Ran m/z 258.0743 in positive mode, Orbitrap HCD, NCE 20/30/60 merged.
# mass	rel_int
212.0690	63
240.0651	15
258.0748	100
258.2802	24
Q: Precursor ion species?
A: [M+Na]+
Q: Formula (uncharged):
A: C12H13NO4
Q: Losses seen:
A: H2O (water) to 240.0651; CH2O2 (formic acid (or H2O + CO)) to 212.0690
Q: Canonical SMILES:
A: CC(O)(CN1Cc2ccccc2C1=O)C(=O)O
